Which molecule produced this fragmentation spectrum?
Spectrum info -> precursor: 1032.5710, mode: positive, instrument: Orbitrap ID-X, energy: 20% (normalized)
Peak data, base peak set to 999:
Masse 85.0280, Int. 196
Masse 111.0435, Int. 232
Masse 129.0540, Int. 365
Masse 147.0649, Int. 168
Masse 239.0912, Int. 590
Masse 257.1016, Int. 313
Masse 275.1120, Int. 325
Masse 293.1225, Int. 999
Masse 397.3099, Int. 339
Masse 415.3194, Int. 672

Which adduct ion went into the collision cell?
[M+NH4]+
Which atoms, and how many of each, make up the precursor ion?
C51H86NO20+
Label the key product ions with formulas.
415.3194 C27H43O3+; 397.3099 C27H41O2+; 293.1225 C12H21O8+; 275.1120 C12H19O7+; 257.1016 C12H17O6+; 129.0540 C6H9O3+; 111.0435 C6H7O2+; 85.0280 C4H5O2+
Give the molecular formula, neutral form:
C51H82O20
What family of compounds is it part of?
Lipids and lipid-like molecules > Steroids and steroid derivatives
2D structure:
CC1CCC2(OC1)OC1CC3C4CC=C5CC(OC6OC(CO)C(OC7OC(C)C(OC8OC(C)C(O)C(O)C8O)C(O)C7O)C(O)C6OC6OC(C)C(O)C(O)C6O)CCC5(C)C4CCC3(C)C1C2C
Title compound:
Formosanin C
